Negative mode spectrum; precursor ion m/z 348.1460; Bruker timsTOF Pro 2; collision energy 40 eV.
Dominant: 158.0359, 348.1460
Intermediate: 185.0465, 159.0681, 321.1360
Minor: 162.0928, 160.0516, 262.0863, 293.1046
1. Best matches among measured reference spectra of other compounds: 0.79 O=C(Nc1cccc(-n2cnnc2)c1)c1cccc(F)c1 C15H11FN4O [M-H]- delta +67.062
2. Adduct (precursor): [M-H]-
3. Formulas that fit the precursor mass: C13H26F3NO4S (-0.5 ppm), C19H19N5O2 (-1.7 ppm), C18H23NO6 (+2.1 ppm), C14H22F3N5S (-4.4 ppm), C18H24ClN3O2 (-7.0 ppm); 53 CHNOPSFCl formulas within 10 ppm
4. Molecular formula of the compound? C19H19N5O2
5. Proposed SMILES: N(C)(CC)C(=O)c1cccc(C(=O)Nc2cccc(-n3cnnc3)c2)c1
